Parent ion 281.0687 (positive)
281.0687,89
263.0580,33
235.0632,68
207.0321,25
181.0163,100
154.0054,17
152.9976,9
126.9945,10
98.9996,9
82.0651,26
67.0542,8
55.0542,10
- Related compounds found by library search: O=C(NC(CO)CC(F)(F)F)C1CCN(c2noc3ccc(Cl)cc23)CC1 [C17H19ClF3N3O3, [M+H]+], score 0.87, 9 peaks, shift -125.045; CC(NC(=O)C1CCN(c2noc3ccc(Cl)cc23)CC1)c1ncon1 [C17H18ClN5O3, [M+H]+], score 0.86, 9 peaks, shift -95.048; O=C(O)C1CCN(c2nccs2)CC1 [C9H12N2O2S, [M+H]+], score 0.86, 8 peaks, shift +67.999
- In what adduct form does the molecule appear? [M+H]+
- Possible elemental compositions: C13H13ClN2O3 (-0.2 ppm), C7H14F2O9 (+3.0 ppm), C7H14ClN6O2P (+3.5 ppm); 23 CHNOPSFCl formulas within 5 ppm
- Elemental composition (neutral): C13H13ClN2O3
- Annotate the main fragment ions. 263.0580 C13H12ClN2O2+, 235.0632 C12H12ClN2O+, 181.0163 C8H6ClN2O+
- Connectivity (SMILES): O=C(O)C1CCN(c2noc3ccc(Cl)cc23)CC1
- MS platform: Orbitrap ID-X
- Collision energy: merged NCE 20/30/60
